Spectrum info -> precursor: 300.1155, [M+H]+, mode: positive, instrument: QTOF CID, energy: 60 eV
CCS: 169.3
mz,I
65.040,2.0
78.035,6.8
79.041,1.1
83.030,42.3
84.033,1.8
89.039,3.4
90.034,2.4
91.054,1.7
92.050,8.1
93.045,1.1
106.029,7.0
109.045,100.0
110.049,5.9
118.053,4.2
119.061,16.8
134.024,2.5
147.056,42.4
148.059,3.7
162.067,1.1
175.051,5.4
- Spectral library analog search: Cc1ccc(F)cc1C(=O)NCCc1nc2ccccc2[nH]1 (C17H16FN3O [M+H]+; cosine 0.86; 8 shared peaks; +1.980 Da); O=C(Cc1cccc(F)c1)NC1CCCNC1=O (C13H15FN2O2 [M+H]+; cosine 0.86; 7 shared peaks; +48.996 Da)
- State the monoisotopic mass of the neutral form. 299.1070
- So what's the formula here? C16H14FN3O2
- Precursor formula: C16H15FN3O2+
- Exercise: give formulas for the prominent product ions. 175.051 C9H7N2O2+, 118.053 C7H6N2+, 109.045 C7H6F+, 89.039 C7H5+
- Signature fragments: 109.045 = fluorobenzyl
- Inferred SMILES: Cn1cc(C(=O)NCc2cccc(F)c2)c(-c2ccoc2)n1
- Best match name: N-[(3-fluorophenyl)methyl]-3-(furan-3-yl)-1-methyl-1H-pyrazole-4-carboxamide
